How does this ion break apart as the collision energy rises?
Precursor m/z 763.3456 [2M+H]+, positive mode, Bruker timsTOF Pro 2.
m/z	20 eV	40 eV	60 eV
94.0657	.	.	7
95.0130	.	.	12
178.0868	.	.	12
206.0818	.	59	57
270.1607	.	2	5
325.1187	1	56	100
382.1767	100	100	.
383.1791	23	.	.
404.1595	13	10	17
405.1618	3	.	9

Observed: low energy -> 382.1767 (C21H24N3O4+) base peak; high energy -> 325.1187 (C18H17N2O4+) base peak.
Q: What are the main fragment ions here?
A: 382.1767 C21H24N3O4+; 325.1187 C18H17N2O4+; 206.0818 C11H12NO3+; 178.0868 C10H12NO2+; 95.0130 C5H3O2+
Q: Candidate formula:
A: C21H23N3O4
Q: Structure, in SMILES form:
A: O=C(NC1CC1)c1cccc(NC(=O)C2CCCN(C(=O)c3ccco3)C2)c1
